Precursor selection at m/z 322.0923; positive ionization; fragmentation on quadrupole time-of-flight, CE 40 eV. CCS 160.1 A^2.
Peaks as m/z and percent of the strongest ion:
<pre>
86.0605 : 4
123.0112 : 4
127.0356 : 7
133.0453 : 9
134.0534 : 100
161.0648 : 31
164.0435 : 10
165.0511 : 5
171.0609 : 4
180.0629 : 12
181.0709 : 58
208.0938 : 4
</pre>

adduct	[M+H]+
formula	C13H17F2NO4S
smiles	COCCS(=O)(=O)N1CC(O)CC1c1cc(F)ccc1F
